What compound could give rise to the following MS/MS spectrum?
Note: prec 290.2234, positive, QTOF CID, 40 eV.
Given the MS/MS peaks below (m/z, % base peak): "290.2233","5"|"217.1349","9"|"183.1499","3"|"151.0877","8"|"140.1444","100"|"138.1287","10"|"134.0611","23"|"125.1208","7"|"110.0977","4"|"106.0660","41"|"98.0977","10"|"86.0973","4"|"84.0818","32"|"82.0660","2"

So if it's [M+H]+, the molecule itself is 290.2234 - 1.0073 = 289.2161 Da.
The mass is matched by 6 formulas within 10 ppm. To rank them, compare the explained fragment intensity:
C17H27N3O +2.5 ppm, 100%
C14H28FN3O2 -1.5 ppm, 68%
C10H24FN9 +7.8 ppm, 68%
Assigning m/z 134.0611 as C8H8NO+ works for C17H27N3O; the same peak has no subformula in C10H24FN9.
Top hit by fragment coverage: C17H27N3O [+2.5 ppm, RDBE 6]
Given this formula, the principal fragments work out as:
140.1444 C9H18N+, loss of C8H10N2O
134.0611 C8H8NO+, loss of C9H20N2
106.0660 C7H8N+, loss of C10H20N2O
98.0977 C6H12N+, loss of C11H16N2O
84.0818 C5H10N+, loss of C12H18N2O; tetrahydropyridinium (piperidine type)
Substructure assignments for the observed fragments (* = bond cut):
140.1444 *C1CCN(CC(C)C)CC1
134.0611 *C(=O)C(C)c1cccnc1
106.0660 *C(C)c1cccnc1
Pretty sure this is N-[1-(2-methylpropyl)piperidin-4-yl]-2-(pyridin-3-yl)propanamide, C17H27N3O, SMILES CC(C)CN1CCC(NC(=O)C(C)c2cccnc2)CC1.
